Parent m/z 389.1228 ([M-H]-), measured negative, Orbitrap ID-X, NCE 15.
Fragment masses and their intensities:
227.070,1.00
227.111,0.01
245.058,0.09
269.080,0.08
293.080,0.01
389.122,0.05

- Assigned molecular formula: C20H22O8
- Product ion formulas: 269.080 C16H13O4-; 227.070 C14H11O3-
- IHD? 10
- Classification: Phenylpropanoids and polyketides / Stilbenes
- Putative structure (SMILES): O=C(Cc1ccccc1)c1ccc(OC2OC(CO)C(O)C(O)C2O)cc1O
